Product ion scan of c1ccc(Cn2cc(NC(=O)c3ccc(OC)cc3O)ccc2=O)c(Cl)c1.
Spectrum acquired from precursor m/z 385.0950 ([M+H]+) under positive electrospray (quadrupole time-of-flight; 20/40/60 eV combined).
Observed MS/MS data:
89.039: 7 "C7H5+"
99.000: 3
125.016: 100 "C7H6Cl+"
137.035: 3 "C6H5N2O2+"
151.039: 7 "C8H7O3+"
235.064: 24 "C12H12ClN2O+"
249.068: 2
385.095: 22 "C20H18ClN2O4+"
CCS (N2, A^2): 192.0
